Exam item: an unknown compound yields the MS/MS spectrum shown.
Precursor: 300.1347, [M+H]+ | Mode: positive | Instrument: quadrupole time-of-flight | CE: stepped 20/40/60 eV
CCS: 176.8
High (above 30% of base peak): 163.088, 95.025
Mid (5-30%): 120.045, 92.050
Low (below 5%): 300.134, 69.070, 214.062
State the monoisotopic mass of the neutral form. 299.1270
Formula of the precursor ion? C16H18N3O3+
Interpret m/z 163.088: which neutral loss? C7H7NO2
What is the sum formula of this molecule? C16H17N3O3
Structural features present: carboxylic acid, amide, benzene ring, pyrazole
What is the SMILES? n1c(C(=O)Nc2cccc(C(=O)O)c2)ccn1C1CCCC1
Identity: 3-(1-cyclopentyl-1H-pyrazole-3-amido)benzoic acid
